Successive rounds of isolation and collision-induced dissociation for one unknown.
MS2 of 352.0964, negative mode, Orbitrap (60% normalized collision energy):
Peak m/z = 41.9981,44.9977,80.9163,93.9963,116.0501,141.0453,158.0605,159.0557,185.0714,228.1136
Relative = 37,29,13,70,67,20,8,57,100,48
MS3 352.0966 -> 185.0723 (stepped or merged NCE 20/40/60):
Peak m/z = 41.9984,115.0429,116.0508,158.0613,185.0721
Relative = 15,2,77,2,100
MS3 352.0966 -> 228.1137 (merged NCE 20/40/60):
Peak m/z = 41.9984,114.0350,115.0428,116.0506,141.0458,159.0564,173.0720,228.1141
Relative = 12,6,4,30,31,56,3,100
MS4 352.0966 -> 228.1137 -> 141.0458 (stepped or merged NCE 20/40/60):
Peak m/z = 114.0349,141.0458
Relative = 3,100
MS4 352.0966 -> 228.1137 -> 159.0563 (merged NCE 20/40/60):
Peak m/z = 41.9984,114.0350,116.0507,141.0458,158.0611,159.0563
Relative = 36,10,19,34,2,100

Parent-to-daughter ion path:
C15H18N3O5S- -(C4H9NO4S)-> C11H9N2O-
C15H18N3O5S- -(C2H4O4S)-> C13H14N3O- -(C4H9NO)-> C9H5N2-
C15H18N3O5S- -(C2H4O4S)-> C13H14N3O- -(C4H7N)-> C9H7N2O-
Precursor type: [M+HCOO]-. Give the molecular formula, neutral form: C14H17N3O3S. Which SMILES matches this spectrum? CS(=O)(=O)N1CCN(C(=O)c2cccc3cc[nH]c23)CC1.
